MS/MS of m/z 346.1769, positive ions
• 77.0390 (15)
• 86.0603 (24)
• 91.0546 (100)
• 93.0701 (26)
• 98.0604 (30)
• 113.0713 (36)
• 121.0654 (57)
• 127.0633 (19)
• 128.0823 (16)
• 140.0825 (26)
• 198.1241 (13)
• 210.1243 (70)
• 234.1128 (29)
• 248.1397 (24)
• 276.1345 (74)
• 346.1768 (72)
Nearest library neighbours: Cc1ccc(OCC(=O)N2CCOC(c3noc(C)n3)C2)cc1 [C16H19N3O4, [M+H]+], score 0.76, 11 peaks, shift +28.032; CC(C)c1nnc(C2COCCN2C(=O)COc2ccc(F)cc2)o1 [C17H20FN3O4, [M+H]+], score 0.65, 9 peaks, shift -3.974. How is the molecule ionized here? [M+H]+. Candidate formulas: C11H29ClN5O3P (-0.1 ppm), C11H20F5N7 (-1.2 ppm), C18H23N3O4 (+2.2 ppm), C15H27N3O4S (-7.5 ppm), C11H28N3O7P (+9.1 ppm); 47 CHNOPSFCl formulas within 10 ppm. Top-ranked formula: C18H23N3O4. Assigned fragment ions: 276.1345 C14H18N3O3+; 210.1243 C10H16N3O2+; 91.0546 C7H7+. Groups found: amide, benzene ring, morpholine. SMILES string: Cc1ccc(OCC(=O)N2CCOC(c3noc(C(C)C)n3)C2)cc1. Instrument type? Bruker timsTOF Pro 2. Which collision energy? stepped 20/40/60 eV. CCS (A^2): 184.8.
